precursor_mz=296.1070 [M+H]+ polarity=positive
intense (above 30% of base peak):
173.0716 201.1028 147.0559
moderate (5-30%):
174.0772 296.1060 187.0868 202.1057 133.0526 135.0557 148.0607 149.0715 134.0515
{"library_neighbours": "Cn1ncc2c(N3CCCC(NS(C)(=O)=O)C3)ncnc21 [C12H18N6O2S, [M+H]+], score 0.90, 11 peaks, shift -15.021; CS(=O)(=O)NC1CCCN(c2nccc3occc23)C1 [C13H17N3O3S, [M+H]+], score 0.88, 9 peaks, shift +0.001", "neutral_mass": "295.0991", "formula": "C13H17N3O3S", "fragments": "201.1028 C12H13N2O+, 187.0868 C11H11N2O+, 173.0716 C10H9N2O+, 147.0559 C8H7N2O+, 135.0557 C7H7N2O+", "smiles": "C1CC(NS(C)(=O)=O)CN(c2nc3ccccc3o2)C1", "instrument": "Bruker timsTOF Pro 2", "collision_energy": "40 eV", "ccs": "161.0"}
